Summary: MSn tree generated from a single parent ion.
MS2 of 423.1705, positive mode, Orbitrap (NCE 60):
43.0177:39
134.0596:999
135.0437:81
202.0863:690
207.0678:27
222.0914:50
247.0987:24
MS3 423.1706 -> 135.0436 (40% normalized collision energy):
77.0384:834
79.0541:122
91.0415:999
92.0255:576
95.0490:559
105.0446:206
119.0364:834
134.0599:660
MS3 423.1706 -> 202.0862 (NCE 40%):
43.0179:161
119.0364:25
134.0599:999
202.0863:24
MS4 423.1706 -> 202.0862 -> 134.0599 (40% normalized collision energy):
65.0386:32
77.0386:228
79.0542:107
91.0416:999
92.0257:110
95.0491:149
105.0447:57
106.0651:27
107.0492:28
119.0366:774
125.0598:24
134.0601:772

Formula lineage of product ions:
C27H23N2O3+ -(C19H16N2O)-> C8H7O2+
C27H23N2O3+ -(C15H11NO)-> C12H12NO2+ -(C4H4O)-> C8H8NO+
Adduct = [M+H-H2O]+
Formula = C27H24N2O4
Smiles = COc1ccc(-c2nc(CN3C(=O)C(O)(c4ccc(C)cc4)c4ccccc43)c(C)o2)cc1
